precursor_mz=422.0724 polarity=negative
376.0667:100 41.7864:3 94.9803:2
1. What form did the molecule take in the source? [M+HCOO]-
2. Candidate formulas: C18H14ClF2N3O2 (-0.2 ppm), C10H21ClFN5O3S2 (-4.4 ppm), C10H11F3N9O2P (+4.4 ppm); 72 CHNOPSFCl formulas within 5 ppm
3. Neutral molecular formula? C18H14ClF2N3O2
4. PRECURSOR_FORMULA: C19H15ClF2N3O4-
5. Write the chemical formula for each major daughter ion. 376.0667 C18H13ClF2N3O2-
6. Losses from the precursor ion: CH2O2 (formic acid from the adduct) to 376.0667
7. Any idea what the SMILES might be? O=C(NCC(O)c1cccc(Cl)c1)c1cn[nH]c1-c1c(F)cccc1F
8. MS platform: Orbitrap ID-X
9. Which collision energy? NCE 20%
